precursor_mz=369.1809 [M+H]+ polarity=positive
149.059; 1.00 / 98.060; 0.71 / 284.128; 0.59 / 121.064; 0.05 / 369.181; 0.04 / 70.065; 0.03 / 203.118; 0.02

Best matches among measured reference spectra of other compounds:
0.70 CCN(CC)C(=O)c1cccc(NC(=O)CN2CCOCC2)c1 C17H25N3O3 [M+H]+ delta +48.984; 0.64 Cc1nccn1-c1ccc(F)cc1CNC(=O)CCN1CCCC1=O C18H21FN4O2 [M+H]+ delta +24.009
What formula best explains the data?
C21H24N2O4
Substructure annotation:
amide, lactam, methoxy, benzene ring
Canonical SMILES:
CCOc1ccccc1C(=O)N(CN1CCCC1=O)c1ccccc1OC
Instrument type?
Orbitrap ID-X
Which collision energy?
20% (normalized)
